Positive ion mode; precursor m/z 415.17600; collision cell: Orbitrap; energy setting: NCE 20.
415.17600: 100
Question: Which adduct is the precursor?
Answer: [M+H]+
Question: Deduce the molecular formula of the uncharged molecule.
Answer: C24H22N4O3
